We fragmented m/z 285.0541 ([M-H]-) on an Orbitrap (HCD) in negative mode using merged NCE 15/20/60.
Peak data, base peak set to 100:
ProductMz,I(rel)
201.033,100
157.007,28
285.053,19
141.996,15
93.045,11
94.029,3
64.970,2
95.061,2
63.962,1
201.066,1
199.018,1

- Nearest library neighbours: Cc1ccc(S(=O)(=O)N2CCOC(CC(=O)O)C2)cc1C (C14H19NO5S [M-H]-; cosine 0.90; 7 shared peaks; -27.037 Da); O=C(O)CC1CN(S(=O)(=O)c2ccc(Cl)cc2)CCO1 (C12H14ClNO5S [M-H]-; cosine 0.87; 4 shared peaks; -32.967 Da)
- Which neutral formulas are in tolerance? C14H10F4O2 (-1.1 ppm), C9H11ClF4N4 (+1.9 ppm), C11H14N2O5S (-3.4 ppm), C7H7F5N6O (+4.3 ppm); 26 CHNOPSFCl formulas within 5 ppm
- Candidate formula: C11H14N2O5S
- Major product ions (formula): 201.033 C7H9N2O3S-; 157.007 C5H5N2O2S-; 141.996 C5H4NO2S-; 94.029 C5H4NO-
- Which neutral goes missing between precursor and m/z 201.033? C4H4O2
- Structure, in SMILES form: O=C(O)CC1CN(S(=O)(=O)c2cccnc2)CCO1
